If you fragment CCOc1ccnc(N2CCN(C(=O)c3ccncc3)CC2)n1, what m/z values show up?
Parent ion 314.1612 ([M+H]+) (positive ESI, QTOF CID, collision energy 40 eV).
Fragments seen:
106.029 100 C6H4NO+
78.034 39 C5H4N+
149.072 25 C8H9N2O+
138.067 18 C6H8N3O+
286.130 12 C14H16N5O2+
179.094 8 C8H11N4O+
136.051 7 C6H6N3O+
175.087 5 C10H11N2O+
243.087 3
314.163 3 C16H20N5O2+
268.118 3 C14H14N5O+
166.097 3 C8H12N3O+
95.024 3 C4H3N2O+
165.078 2
174.104 2 C10H12N3+
164.082 2 C8H10N3O+
